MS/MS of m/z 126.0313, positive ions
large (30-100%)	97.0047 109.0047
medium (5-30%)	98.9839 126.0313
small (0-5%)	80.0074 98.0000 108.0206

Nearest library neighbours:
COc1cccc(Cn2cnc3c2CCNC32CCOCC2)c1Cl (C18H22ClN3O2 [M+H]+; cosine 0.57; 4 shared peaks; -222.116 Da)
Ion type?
[M+H]+
Calculate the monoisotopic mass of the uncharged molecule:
125.0242
MolecularFormula:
C2H8NO3P
Top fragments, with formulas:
109.0047 C2H6O3P+, 97.0047 CH6O3P+
What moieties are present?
primary amine
Identify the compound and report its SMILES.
C(CN)P(=O)(O)O
Identified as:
(2-Aminoethyl)phosphonic acid
What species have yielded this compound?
Homo sapiens, Euphausia superba
Instrument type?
Orbitrap ID-X
CE:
NCE 30%
